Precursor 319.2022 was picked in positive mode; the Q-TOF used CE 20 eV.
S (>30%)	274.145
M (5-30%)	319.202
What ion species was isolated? [M+H]+
Exact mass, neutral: 318.1943
Elemental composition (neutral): C18H26N2O3
Rings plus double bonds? 7
Predicted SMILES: CN(C)CC1CCCCN1C(=O)CCc1cccc2c1OCO2
